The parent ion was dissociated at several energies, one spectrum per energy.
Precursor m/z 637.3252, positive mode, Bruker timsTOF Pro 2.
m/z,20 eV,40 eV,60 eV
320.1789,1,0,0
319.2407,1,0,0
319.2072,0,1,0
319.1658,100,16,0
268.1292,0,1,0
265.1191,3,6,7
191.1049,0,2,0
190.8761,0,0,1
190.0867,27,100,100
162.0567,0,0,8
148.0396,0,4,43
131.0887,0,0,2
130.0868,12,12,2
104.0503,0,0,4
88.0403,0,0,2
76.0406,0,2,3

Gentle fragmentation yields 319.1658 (C17H23N2O4+) as the main ion, while stronger fragmentation makes 190.0867 (C11H12NO2+) the main ion.
Q: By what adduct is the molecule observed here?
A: [2M+H]+
Q: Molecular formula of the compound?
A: C17H22N2O4
Q: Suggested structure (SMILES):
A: O=C(COCC1CC1)NC(c1ccc2[nH]c(=O)oc2c1)C(C)C
Q: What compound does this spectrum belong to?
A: 2-(cyclopropylmethoxy)-N-[2-methyl-1-(2-oxo-2,3-dihydro-1,3-benzoxazol-6-yl)propyl]acetamide
